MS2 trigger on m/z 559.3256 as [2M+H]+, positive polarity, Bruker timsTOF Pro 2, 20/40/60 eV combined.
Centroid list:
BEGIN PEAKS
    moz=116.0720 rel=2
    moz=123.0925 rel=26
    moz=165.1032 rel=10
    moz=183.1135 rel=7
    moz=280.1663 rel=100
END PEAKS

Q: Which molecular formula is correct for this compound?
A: C14H21N3O3
Q: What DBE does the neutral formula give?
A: 6
Q: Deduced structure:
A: Cc1nn(C)c(C)c1CCC(=O)N(CC(=O)O)C1CC1
